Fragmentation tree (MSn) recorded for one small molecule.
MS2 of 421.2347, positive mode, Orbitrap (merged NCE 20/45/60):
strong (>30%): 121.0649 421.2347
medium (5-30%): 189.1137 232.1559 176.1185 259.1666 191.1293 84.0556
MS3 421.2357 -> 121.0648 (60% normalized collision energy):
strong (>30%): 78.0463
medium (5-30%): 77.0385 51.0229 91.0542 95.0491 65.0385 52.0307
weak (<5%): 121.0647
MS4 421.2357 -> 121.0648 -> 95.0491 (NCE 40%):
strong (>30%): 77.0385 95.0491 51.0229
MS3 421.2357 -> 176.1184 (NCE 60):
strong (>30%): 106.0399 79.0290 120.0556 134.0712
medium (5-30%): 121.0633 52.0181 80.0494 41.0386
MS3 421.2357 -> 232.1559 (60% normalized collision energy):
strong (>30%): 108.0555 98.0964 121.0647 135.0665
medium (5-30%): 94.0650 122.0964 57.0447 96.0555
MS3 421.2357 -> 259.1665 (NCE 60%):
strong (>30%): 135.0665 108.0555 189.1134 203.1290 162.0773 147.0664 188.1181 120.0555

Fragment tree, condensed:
C23H29N6O2+ -(C15H20N6O)-> C8H9O+ -(C2H2)-> C6H7O+
C23H29N6O2+ -(C13H15N3O2)-> C10H14N3+
C23H29N6O2+ -(C10H10O2)-> C13H19N6+
Note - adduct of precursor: [M+H]+
From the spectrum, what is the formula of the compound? C23H28N6O2
Top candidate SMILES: COc1ccc(CCC(=O)Nc2cnn(-c3ncncc3N3CCC(C)CC3)c2)cc1
Name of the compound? 3-(4-METHOXYPHENYL)-N-{1-[5-(4-METHYLPIPERIDIN-1-YL)PYRIMIDIN-4-YL]-1H-PYRAZOL-4-YL}PROPANAMIDE
